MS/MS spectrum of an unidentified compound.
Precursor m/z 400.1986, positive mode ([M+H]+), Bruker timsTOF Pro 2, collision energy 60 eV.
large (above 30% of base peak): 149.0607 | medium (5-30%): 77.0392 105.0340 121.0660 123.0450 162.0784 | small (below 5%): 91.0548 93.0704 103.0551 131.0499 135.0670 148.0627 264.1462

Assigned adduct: [M+H]+. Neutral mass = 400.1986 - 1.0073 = 399.1913 Da.
Q: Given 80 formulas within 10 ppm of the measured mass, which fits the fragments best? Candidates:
C17H26FN5O5 -1.2 ppm, 100%
C20H25N5O4 +1.7 ppm, 100%
C18H30N3O5P -2.5 ppm, 100%
Tied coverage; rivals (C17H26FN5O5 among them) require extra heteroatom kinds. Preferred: C20H25N5O4, +1.7 ppm, RDBE 11.
The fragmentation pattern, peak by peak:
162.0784 C7H8N5+, loss of C13H18O4
149.0607 C9H9O2+, loss of C11H17N5O2
131.0499 C9H7O+, loss of C11H19N5O3
123.0450 C7H7O2+, loss of C13H19N5O2
121.0660 C8H9O+, loss of C12H17N5O3
105.0340 C7H5O+, loss of C13H21N5O3
93.0704 C7H9+, loss of C13H17N5O4
91.0548 C7H7+, loss of C13H19N5O4; benzyl/tropylium
77.0392 C6H5+, loss of C14H21N5O4; phenyl
The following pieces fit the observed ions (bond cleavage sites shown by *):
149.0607 *Cc1ccc2c(c1)OCCO2
Spectrum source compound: c1nc(N(C)Cc2ccc3c(c2)OCCO3)c2ncn(CC(C)(CO)CO)c2n1, C20H25N5O4.
